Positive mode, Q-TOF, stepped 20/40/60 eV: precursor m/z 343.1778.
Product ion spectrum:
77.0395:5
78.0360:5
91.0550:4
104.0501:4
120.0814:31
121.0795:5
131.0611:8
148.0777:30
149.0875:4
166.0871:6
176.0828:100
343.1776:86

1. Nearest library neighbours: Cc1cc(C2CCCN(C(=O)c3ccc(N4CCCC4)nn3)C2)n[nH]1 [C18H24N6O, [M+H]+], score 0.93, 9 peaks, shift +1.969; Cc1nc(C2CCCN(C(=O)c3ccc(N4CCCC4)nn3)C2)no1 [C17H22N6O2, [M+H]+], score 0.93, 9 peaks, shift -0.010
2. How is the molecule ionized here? [M+H]+
3. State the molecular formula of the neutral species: C18H22N4O3
4. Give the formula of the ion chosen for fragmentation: C18H23N4O3+
5. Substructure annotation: amide; methoxy; benzene ring; pyrrolidine
6. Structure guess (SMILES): COc1ccc(N(C)C(=O)c2ccc(N3CCCC3)nn2)cc1OC
